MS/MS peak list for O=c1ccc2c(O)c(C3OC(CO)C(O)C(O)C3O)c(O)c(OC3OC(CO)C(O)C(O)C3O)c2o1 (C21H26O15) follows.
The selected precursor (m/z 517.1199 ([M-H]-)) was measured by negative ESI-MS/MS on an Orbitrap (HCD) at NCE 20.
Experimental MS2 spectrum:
mz,intensity,formula
517.1176,25,C21H25O15-
499.1062,3,C21H23O14-
427.0861,28,C18H19O12-
397.0753,100,C17H17O11-
264.0263,4,C12H8O7-
234.0161,8,C11H6O6-
